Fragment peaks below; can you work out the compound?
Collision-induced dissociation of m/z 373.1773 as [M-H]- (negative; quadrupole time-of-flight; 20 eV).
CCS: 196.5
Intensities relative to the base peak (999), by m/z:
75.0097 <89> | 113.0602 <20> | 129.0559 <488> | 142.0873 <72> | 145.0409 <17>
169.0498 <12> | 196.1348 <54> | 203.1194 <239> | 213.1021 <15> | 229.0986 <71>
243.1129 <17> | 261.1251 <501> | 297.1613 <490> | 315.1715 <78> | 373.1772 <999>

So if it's [M-H]-, the molecule itself is 373.1773 + 1.0073 = 374.1846 Da.
76 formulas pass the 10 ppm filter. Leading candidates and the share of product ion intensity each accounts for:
C11H28FN6O5P +0.8 ppm, 94%
C20H26N2O5 +1.1 ppm, 96%
C10H24F2N8O5 +2.1 ppm, 94%
C14H27N6O4P +3.8 ppm, 93%
C13H23FN8O4 +5.2 ppm, 93%
The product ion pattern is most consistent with C20H26N2O5 (mass error +1.1 ppm, RDBE 9).
The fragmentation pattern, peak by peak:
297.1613 C18H21N2O2-, loss of C2H4O3
261.1251 C14H17N2O3-, loss of C6H8O2
203.1194 C12H15N2O-, loss of C8H10O4
129.0559 C6H9O3-, loss of C14H16N2O2
75.0097 C2H3O3-, loss of C18H22N2O2
Substructure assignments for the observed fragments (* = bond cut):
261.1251 *OCC(=O)Nc1ccccc1C(=O)NC1CCCC1
203.1194 *Nc1ccccc1C(=O)NC1CCCC1
129.0559 *OC(=O)C1(O)CCCC1
This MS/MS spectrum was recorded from O=C(COC(=O)C1(O)CCCC1)Nc1ccccc1C(=O)NC1CCCC1, which has the formula C20H26N2O5.
